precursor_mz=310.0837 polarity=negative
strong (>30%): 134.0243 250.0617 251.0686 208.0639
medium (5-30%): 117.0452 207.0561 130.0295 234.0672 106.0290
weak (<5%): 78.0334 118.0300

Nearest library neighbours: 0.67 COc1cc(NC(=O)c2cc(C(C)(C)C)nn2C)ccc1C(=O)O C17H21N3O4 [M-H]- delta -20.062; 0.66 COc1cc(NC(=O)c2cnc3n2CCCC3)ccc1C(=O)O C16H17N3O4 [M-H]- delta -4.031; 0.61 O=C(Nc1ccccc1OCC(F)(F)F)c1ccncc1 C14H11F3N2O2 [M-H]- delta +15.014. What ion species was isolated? [M-H]-. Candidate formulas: C10H18ClF4NO3 (-0.5 ppm), C16H13N3O4 (+1.2 ppm), C11H16F3N3O2S (-1.8 ppm), C13H17ClF3NO2 (+3.2 ppm), C8H18ClN7O2S (-6.9 ppm); 51 CHNOPSFCl formulas within 10 ppm. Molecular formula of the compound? C16H13N3O4. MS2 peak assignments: 250.0617 C14H8N3O2-; 234.0672 C14H8N3O-; 134.0243 C7H4NO2-; 130.0295 C8H4NO-; 117.0452 C7H5N2-; 106.0290 C6H4NO-. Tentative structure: COc1ccc(NC(=O)c2cn3ccccc3n2)c(C(=O)O)c1. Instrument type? Bruker timsTOF Pro 2. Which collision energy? 40 eV. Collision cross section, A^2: 265.9.
